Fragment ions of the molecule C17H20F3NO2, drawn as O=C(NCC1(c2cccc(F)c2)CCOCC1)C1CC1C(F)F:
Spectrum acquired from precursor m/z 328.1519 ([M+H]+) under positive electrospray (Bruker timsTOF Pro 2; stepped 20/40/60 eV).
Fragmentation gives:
# s [30-100%]
328.1528,119.0307,109.0451,91.0356,147.0609
# m [5-30%]
175.0924,148.0596,136.0574,210.1297,71.0294,123.0608,149.0764,160.0686,116.0509,193.1024,146.0531,163.0920,127.0544,310.1417,133.0453
CCS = 172.6
